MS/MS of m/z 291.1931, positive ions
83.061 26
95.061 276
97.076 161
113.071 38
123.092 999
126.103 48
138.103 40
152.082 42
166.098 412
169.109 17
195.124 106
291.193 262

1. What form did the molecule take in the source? [M+H]+
2. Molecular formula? C14H22N6O
3. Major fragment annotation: 195.124 C9H15N4O+, 166.098 C8H12N3O+, 123.092 C7H11N2+, 97.076 C5H9N2+, 95.061 C5H7N2+
4. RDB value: 7
5. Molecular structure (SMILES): Cc1nn(C)cc1C(C)NC(=O)N(C)Cc1cnn(C)c1
6. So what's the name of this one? 1-[1-(1,3-dimethyl-1H-pyrazol-4-yl)ethyl]-3-methyl-3-[(1-methyl-1H-pyrazol-4-yl)methyl]urea
7. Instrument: Bruker timsTOF Pro 2
8. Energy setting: 20 eV
9. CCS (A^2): 167.4
